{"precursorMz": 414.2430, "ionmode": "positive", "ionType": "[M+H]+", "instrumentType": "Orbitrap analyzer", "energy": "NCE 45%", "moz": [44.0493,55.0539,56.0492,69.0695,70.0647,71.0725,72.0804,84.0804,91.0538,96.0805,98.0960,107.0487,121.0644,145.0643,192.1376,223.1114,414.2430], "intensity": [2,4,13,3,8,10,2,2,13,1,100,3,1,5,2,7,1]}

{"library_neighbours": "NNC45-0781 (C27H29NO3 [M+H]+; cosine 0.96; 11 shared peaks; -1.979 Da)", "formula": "C28H31NO2", "diagnostic_ions": "91.0538 = benzyl/tropylium, 70.0647 = pyrrolinium (proline/pyrrolidine immonium)", "class": "Benzenoids > Naphthalenes > Phenylnaphthalenes", "groups": "phenol; tertiary amine; benzene ring; pyrrolidine", "name": "Lasofoxifene", "smiles": "Oc1ccc2c(c1)CCC(c1ccccc1)C2c1ccc(OCCN2CCCC2)cc1"}
